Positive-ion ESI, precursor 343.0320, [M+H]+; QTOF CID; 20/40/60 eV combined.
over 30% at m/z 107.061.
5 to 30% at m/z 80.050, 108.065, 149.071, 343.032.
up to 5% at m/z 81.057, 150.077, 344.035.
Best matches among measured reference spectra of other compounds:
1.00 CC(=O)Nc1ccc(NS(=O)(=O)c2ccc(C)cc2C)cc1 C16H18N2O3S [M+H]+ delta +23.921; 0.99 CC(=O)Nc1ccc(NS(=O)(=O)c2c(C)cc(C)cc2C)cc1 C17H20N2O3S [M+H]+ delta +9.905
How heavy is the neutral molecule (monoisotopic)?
342.0241
Formula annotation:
C14H12ClFN2O3S
How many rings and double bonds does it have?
9
Annotated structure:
CC(=O)Nc1ccc(NS(=O)(=O)c2ccc(F)c(Cl)c2)cc1
